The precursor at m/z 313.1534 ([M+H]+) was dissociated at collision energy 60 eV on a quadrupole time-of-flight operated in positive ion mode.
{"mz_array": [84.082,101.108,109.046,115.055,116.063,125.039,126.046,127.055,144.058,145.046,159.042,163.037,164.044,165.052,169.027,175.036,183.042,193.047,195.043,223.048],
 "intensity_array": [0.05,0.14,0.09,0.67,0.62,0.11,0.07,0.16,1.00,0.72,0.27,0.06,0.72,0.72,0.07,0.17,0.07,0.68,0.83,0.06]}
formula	C16H19F3N2O
smiles	CC1CNCCN1C(=O)C1CC1c1cccc(C(F)(F)F)c1
